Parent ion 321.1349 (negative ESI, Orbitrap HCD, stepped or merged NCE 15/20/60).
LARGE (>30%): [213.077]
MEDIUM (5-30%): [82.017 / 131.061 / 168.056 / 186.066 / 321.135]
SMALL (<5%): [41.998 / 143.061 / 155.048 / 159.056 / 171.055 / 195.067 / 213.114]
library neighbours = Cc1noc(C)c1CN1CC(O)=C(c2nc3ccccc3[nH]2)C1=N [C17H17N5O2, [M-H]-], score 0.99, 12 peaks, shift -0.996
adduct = [M-H]-
formula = C18H18N4O2
smiles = C1(c2nc3ccccc3[nH]2)=C(O)CN(C(C)Cc2ccco2)C1=N
